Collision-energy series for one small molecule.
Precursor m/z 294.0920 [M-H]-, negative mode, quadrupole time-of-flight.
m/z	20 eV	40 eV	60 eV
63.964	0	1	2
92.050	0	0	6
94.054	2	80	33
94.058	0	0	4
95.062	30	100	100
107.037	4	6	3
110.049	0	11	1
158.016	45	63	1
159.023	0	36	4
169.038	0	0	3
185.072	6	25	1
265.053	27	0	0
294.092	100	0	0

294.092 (C13H16N3O3S-) dominates at low energy and 95.062 (C5H7N2-) at high energy.
1. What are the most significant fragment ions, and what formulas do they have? 265.053 C11H11N3O3S-, 159.023 C5H7N2O2S-, 158.016 C5H6N2O2S-, 95.062 C5H7N2-, 94.054 C5H6N2-
2. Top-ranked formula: C13H17N3O3S
3. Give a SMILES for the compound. c1(OCC)ccccc1NS(=O)(=O)c1c(C)n[nH]c1C
